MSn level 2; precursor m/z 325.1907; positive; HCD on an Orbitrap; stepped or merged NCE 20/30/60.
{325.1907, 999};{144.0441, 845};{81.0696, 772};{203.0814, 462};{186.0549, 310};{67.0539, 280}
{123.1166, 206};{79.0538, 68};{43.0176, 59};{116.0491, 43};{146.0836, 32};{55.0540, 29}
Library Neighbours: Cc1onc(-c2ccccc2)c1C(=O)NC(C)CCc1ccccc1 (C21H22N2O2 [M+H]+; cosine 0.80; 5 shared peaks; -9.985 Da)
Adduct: [M+H]+
Formula: C20H24N2O2
Smiles: Cc1onc(-c2ccccc2)c1C(=O)NC(C)C1CC2CCC1C2
